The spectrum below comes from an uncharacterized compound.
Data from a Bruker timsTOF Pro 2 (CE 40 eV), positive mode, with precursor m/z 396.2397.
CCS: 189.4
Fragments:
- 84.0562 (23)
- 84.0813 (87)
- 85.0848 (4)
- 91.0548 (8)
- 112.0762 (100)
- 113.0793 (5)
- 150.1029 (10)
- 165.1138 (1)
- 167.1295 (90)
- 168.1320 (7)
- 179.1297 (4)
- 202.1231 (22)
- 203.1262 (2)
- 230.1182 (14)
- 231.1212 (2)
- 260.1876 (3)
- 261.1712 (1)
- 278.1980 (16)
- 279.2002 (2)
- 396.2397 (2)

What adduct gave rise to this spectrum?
[M+H]+
Neutral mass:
395.2321
Formula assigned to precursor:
C22H30N5O2+
Fragment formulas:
167.1295 C8H15N4+, 112.0762 C6H10NO+, 84.0813 C5H10N+
Composition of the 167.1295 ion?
C8H15N4+
Diagnostic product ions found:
91.0548 = benzyl/tropylium; 84.0813 = tetrahydropyridinium (piperidine type)
From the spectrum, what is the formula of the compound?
C22H29N5O2
Functional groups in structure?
amide; benzene ring; piperidine
Resolved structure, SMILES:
Cc1nc(C2CCCCN2C(=O)C2CCCN(C(=O)Cc3ccccc3)C2)n[nH]1
